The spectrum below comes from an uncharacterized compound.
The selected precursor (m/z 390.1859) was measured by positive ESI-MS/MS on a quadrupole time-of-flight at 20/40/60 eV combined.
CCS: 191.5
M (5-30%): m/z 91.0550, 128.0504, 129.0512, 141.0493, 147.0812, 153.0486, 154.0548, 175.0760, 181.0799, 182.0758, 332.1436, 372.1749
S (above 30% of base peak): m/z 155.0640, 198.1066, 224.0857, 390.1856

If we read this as [M+H]+, the neutral should be 390.1859 - 1.0073 = 389.1786 Da.
How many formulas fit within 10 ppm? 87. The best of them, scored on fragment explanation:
C17H28FN3O4S +0.4 ppm, 87%
C13H27N9OS2 +1.6 ppm, 87%
C20H27N3O3S +3.4 ppm, 87%
NOTE: C20H27N3O3S and C13H27N9OS2 tie on coverage -> reporting C20H27N3O3S (+3.4 ppm, RDBE 9)
Product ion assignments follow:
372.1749 C20H26N3O2S+, loss of water (H2O)
332.1436 C17H22N3O2S+, loss of C3H6O
224.0857 C10H14N3OS+, loss of C10H14O2
198.1066 C9H16N3S+, loss of C11H12O3
181.0799 C9H13N2S+, loss of C11H15NO3
155.0640 C7H11N2S+, loss of C13H17NO3
128.0504 C9H6N+, loss of C11H22N2O3S
Fragment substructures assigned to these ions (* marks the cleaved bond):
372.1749 *C(C)(C)C(Oc1ccccc1)C(=O)N1CCN(c2ncc(CC)s2)CC1
332.1436 *C(Oc1ccccc1)C(=O)N1CCN(c2ncc(CC)s2)CC1
224.0857 *C(=O)N1CCN(c2ncc(CC)s2)CC1
198.1066 *N1CCN(c2ncc(CC)s2)CC1
Structure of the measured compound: 1-[4-(5-ethyl-1,3-thiazol-2-yl)piperazin-1-yl]-3-hydroxy-3-methyl-2-phenoxybutan-1-one, C20H27N3O3S, CCc1cnc(N2CCN(C(=O)C(Oc3ccccc3)C(C)(C)O)CC2)s1.
